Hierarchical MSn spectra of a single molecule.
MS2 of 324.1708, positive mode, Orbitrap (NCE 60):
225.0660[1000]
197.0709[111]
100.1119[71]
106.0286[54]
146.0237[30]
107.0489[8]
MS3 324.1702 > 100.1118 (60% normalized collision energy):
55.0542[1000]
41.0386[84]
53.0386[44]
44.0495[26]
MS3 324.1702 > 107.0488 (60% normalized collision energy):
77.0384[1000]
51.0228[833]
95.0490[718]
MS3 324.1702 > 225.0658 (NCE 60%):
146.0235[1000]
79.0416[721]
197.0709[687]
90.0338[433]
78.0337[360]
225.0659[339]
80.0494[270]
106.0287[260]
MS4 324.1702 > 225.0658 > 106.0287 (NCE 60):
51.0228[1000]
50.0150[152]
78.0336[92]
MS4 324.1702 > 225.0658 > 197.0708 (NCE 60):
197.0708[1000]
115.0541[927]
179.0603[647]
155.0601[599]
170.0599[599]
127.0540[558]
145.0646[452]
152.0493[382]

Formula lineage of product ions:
C19H22N3O2+ -(C13H8N2O2)-> C6H14N+
C19H22N3O2+ -(C12H15N3O)-> C7H7O+
C19H22N3O2+ -(C6H13N)-> C13H9N2O2+ -(C7H5NO)-> C6H4NO+
C19H22N3O2+ -(C6H13N)-> C13H9N2O2+ -(CO)-> C12H9N2O+
1. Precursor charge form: [M+H]+
2. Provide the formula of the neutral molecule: C19H21N3O2
3. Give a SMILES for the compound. O=C(Nc1ccccc1C(=O)N1CCCCCC1)c1ccncc1
4. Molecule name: N-[2-(1-azepanylcarbonyl)phenyl]isonicotinamide
